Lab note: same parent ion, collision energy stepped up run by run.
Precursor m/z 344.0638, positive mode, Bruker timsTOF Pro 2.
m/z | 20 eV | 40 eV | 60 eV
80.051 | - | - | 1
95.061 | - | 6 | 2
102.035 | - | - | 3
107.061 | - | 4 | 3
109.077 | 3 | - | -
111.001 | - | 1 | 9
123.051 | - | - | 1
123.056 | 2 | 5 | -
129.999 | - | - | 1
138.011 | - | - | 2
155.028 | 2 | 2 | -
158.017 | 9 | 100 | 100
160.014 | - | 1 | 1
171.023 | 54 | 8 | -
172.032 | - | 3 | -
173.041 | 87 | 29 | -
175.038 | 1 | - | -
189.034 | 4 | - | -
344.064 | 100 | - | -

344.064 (C14H16ClFN3O2S+) is most intense at low collision energy but is overtaken by 158.017 (C7H6ClFN+) at high collision energy.
Q: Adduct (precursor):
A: [M+H]+
Q: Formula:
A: C14H15ClFN3O2S
Q: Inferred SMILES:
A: CCN(c1ccc(Cl)cc1F)S(=O)(=O)c1cnc2n1CCC2
